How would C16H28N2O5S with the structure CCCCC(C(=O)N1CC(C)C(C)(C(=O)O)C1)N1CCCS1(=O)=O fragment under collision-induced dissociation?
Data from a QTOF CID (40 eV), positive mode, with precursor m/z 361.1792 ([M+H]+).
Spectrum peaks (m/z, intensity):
190.0904:100[C8H16NO2S+] 134.0274:63[C4H8NO2S+] 167.0732:7 122.0277:7[C3H8NO2S+] 126.1281:6[C8H16N+] 98.0970:5[C6H12N+] 133.0651:4
Collision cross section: 182.7
